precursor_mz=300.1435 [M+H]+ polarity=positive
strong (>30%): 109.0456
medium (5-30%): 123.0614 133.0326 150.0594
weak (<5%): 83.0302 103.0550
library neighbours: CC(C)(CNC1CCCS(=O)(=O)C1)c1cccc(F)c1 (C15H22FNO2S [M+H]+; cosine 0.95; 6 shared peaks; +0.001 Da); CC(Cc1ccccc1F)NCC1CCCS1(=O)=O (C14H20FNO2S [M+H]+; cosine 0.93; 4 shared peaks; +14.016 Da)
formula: C15H22FNO2S
precursor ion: C15H23FNO2S+
groups: sulfone; secondary amine; benzene ring; aryl fluoride
smiles: CC(C)(CNC1CCCS(=O)(=O)C1)c1ccccc1F
name: 3-{[2-(2-fluorophenyl)-2-methylpropyl]amino}-1lambda6-thiane-1,1-dione
instrument: Bruker timsTOF Pro 2
collision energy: 40 eV
ccs: 166.0
